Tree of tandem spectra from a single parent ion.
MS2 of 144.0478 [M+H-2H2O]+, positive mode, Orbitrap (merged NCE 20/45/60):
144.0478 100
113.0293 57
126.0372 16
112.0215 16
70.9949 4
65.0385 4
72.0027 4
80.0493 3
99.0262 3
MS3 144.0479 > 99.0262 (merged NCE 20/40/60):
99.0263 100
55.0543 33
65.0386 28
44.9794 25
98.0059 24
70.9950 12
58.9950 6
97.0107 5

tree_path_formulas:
C6H10NOS+ -(CH3NO)-> C5H7S+
Top-ranked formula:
C6H13NO3S
Molecule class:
Carboxylic acids and derivatives / Amino acids, peptides, and analogues
Structure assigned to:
Fudosteine
Tentative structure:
NC(CSCCCO)C(=O)O
